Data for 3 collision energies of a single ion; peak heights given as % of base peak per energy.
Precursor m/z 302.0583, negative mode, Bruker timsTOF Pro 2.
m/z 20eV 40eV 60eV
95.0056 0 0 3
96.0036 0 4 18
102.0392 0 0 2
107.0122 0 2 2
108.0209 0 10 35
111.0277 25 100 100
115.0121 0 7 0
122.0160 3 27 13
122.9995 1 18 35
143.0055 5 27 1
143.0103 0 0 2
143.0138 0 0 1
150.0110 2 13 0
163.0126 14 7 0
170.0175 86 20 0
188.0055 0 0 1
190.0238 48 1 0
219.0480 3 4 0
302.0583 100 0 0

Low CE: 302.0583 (C12H11F3N3OS-) most intense. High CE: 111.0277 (C6H7S-) most intense.
Which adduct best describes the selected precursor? [M-H]-. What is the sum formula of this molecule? C12H12F3N3OS. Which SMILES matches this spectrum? CCc1ccc(C(=O)Nc2cnn(CC(F)(F)F)c2)s1.
